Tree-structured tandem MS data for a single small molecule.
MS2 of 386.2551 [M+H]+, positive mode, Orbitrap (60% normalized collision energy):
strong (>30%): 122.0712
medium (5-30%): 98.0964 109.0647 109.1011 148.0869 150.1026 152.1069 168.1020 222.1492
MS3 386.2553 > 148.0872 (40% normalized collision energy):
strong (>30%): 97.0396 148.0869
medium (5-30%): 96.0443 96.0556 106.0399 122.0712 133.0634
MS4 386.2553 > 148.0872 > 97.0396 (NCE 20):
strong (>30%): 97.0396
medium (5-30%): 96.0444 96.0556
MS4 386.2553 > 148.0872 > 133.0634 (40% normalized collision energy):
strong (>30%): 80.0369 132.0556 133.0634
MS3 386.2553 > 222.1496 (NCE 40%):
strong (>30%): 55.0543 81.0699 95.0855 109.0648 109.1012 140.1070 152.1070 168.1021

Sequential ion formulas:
C21H32N5O2+ -(C13H22N2O2)-> C8H10N3+ -(CH3)-> C7H7N3+
C21H32N5O2+ -(C8H12N4)-> C13H20NO2+
FORMULA	C21H31N5O2
SMILES	O=C1CC2(CCCC2)CC(=O)N1CCCCN1CCN(c2ncccn2)CC1
NAME	buspirone
